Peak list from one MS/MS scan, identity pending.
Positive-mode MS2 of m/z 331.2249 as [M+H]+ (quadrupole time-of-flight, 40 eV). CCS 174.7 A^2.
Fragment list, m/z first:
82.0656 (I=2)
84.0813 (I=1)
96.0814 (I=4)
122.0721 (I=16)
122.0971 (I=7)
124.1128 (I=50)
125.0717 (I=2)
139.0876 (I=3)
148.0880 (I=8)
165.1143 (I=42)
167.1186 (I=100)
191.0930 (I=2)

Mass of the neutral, [M+H]+ basis: 331.2249 - 1.0073 = 330.2176 Da
10 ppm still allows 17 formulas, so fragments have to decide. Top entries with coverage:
C14H27FN6O2 -1.0 ppm, 99%
C17H26N6O +2.5 ppm, 100%
C15H31N4O2P -2.5 ppm, 99%
Final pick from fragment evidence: C17H26N6O, at +2.5 ppm, RDBE 8.
So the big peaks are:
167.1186 C9H15N2O+, loss of C8H12N4
165.1143 C8H13N4+, loss of C9H14N2O
148.0880 C8H10N3+, loss of C9H17N3O
124.1128 C8H14N+, loss of C9H13N5O
122.0971 C8H12N+, loss of C9H15N5O
122.0721 C6H8N3+, loss of C11H19N3O
96.0814 C6H10N+, loss of C11H17N5O
Compound: N-(1-cyclopropylpiperidin-4-yl)-4-(pyridazin-3-yl)piperazine-1-carboxamide. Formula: C17H26N6O. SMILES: C1(N2CCC(NC(=O)N3CCN(c4cccnn4)CC3)CC2)CC1.
